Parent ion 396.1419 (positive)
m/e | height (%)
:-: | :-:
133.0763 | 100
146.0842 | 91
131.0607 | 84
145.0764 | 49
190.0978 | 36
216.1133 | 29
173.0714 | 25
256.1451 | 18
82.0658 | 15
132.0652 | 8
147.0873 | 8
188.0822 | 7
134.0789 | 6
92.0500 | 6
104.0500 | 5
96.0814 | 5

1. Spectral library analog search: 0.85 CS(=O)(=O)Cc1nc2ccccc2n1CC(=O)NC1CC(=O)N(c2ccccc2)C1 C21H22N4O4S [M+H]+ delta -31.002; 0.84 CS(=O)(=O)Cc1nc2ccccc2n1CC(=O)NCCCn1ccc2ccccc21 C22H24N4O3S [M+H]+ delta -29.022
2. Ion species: [M+H]+
3. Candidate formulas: C13H28F2NO6PS (+0.8 ppm), C18H25N3O3S2 (+2.3 ppm), C19H26NO4PS (+6.6 ppm), C16H24F3N3OS2 (+8.4 ppm); 132 CHNOPSFCl formulas within 10 ppm
4. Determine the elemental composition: C18H25N3O3S2
5. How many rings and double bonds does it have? 8
6. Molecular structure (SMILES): CCSC1CCC(NC(=O)Cn2c(CS(C)(=O)=O)nc3ccccc32)C1
7. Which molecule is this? N-[3-(ethylsulfanyl)cyclopentyl]-2-[2-(methanesulfonylmethyl)-1H-1,3-benzodiazol-1-yl]acetamide
8. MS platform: Bruker timsTOF Pro 2
9. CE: 60 eV
10. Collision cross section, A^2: 196.5
